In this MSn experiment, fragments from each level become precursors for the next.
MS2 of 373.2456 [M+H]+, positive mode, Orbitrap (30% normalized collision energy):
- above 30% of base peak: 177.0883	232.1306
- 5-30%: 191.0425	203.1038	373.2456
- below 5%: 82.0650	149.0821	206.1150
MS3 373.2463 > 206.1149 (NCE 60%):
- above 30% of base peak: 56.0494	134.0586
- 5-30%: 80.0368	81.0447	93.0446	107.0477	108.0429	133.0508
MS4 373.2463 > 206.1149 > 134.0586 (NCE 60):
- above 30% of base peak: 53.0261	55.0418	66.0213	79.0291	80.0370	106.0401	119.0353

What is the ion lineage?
C18H29N8O+ -(C10H17NO)-> C8H12N7+
{"formula": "C18H28N8O", "smiles": "CC1CCC(NC(=O)CN2CCN(c3ncnc4c3nnn4C)CC2)CC1"}
